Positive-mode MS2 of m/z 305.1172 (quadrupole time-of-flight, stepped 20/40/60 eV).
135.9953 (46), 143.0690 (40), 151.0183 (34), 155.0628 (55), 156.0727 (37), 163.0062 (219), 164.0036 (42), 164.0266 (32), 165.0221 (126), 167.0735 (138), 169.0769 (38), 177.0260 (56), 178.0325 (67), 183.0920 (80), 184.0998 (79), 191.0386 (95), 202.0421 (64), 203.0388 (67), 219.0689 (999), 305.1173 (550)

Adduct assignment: [M+H]+
Anyone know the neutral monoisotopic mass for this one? 304.1091
Chemical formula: C15H17ClN4O
Which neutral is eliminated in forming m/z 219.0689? C3H6N2O
Structural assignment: N#Cc1cc(Cl)ccc1N1CCCC(N2CCNC2=O)C1
